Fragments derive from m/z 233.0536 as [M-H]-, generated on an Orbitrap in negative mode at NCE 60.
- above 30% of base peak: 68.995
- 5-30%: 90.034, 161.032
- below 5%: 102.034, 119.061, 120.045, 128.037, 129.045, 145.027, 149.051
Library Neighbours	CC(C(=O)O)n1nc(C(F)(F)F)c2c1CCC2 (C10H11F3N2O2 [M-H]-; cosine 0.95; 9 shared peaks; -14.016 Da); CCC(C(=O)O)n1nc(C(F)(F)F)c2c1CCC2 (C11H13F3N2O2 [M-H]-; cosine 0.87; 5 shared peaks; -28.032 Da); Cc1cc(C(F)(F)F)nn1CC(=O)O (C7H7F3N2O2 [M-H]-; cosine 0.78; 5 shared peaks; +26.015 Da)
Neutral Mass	234.0616
Formula	C9H9F3N2O2
Fragments	161.032 C6H4F3N2-; 90.034 C6H4N-; 68.995 CF3-
Groups	carboxylic acid, pyrazole, trifluoromethyl
Smiles	C1CCc2c(C(F)(F)F)nn(CC(=O)O)c21
